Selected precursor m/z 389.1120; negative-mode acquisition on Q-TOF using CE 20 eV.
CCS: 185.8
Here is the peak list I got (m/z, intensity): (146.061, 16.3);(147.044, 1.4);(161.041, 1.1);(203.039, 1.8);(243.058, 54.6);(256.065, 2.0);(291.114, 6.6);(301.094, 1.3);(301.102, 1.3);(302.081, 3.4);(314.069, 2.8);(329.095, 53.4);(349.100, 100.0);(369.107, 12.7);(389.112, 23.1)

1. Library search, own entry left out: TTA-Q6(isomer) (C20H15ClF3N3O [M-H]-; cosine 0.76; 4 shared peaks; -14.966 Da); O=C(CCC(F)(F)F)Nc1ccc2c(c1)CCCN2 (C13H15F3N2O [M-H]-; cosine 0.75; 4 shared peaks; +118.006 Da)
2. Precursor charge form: [M-H]-
3. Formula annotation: C20H17F3N2O3
4. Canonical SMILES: c1(CNC(=O)C2Cc3ccccc3OC2C(F)(F)F)ccc(C#N)c(OC)c1
5. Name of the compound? rac-(2R,3R)-N-[(4-cyano-3-methoxyphenyl)methyl]-2-(trifluoromethyl)-3,4-dihydro-2H-1-benzopyran-3-carboxamide
